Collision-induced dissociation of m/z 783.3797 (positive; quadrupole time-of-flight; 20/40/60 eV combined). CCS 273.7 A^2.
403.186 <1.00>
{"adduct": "[2M+Na]+", "neutral_mass": "380.1961", "formula": "C20H24N6O2", "fragments": "403.186 C20H24N6NaO2+"}
